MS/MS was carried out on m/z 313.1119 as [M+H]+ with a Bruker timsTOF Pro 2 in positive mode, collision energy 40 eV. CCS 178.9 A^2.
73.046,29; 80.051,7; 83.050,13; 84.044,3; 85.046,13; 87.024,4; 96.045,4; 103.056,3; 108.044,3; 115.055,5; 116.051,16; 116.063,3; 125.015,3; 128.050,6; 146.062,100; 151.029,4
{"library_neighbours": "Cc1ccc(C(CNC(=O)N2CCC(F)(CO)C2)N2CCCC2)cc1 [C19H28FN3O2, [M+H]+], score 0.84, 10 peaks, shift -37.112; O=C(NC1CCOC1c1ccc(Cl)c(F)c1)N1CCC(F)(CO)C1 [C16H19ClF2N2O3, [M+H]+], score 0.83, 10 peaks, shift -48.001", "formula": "C15H18ClFN2O2", "fragments": "146.062 C6H9FNO2+, 116.051 C5H7FNO+, 73.046 C4H6F+", "diagnostic_ions": "125.015 = chlorobenzyl", "smiles": "O=C(NC1CC1c1ccc(Cl)cc1)N1CCC(F)(CO)C1"}
